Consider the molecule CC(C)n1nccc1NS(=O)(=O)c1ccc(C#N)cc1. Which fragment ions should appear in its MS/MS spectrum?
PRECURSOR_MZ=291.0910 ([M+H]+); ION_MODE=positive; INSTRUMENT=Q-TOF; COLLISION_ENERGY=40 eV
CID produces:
|m/z|intensité|attribution|
|---|---|---|
|82.040|215|C3H4N3+|
|83.048|1000||
|102.034|69|C7H4N+|
|150.001|62|C7H4NOS+|
|154.053|73||
|155.061|87||
|156.056|580||
|183.067|316||
CCS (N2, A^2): 169.2
